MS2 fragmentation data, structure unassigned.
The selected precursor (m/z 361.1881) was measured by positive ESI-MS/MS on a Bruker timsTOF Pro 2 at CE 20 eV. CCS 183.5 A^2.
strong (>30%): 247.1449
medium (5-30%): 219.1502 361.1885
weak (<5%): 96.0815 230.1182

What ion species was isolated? [M+H]+
Empirical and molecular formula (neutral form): C18H24N4O4
Canonical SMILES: COCc1nc(C2CCCCCN2C(=O)c2noc3c2CCCC3)no1
What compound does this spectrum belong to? 3-{2-[5-(methoxymethyl)-1,2,4-oxadiazol-3-yl]azepane-1-carbonyl}-4,5,6,7-tetrahydro-1,2-benzoxazole
